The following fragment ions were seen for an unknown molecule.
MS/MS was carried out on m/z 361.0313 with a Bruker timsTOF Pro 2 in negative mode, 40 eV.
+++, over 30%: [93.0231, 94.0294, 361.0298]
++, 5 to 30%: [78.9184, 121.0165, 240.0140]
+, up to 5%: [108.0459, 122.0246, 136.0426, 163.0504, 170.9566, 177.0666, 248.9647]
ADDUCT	[M-H]-
FORMULA	C15H15BrN4O2
SMILES	O=C(c1ccc(O)nc1)N1CCN(c2ccc(Br)cn2)CC1
